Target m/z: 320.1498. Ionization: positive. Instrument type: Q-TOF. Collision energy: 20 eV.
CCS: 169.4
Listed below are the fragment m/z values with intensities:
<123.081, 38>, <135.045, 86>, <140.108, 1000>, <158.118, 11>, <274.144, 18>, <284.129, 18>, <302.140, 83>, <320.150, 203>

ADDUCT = [M+H]+
NEUTRAL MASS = 319.1420
PRECURSOR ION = C17H22NO5+
FRAGMENTS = 302.140 C17H20NO4+; 140.108 C8H14NO+; 135.045 C8H7O2+
NEUTRAL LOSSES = H2O (water) to 302.140
FORMULA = C17H21NO5
RDBE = 8
GROUPS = carboxylic acid, amide, benzene ring, piperidine
SMILES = O=C(O)CCC1CCCCN1C(=O)C1COc2ccccc2O1
